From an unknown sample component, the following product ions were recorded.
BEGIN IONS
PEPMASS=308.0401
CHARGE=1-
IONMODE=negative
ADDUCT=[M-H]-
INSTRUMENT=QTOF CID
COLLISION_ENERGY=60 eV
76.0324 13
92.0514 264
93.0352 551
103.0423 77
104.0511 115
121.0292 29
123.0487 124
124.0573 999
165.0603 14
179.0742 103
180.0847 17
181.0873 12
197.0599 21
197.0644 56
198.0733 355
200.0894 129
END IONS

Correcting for [M-H]-, the parent compound comes out at 308.0401 + 1.0073 = 309.0474 Da.
Formula: C14H12FNO4S, +0.9 ppm, RDBE 9 (one of 61 candidates at 10 ppm).
Interpretation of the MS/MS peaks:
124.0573 C7H7FN-, loss of C7H4O4S
104.0511 C7H6N-, loss of C7H5FO4S
Q: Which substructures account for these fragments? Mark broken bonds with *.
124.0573 *Nc1ccc(C)c(F)c1
104.0511 *Nc1ccc(C)c(*)c1
Conclusion: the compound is Cc1ccc(NS(=O)(=O)c2ccc(C(=O)O)cc2)cc1F, formula C14H12FNO4S.
